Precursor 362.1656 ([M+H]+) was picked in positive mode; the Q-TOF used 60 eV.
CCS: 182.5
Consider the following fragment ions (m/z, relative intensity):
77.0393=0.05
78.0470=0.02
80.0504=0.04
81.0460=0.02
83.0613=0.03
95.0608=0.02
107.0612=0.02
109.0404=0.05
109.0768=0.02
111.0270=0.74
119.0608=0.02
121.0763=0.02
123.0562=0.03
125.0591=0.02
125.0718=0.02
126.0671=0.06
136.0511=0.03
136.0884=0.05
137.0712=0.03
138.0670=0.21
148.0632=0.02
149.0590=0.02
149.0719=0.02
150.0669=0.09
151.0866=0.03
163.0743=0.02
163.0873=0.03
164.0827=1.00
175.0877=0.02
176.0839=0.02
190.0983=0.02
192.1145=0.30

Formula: C17H23N5O2S
Smiles: Cc1cscc1CNC(=O)NC1CCCN(c2nccn(C)c2=O)C1
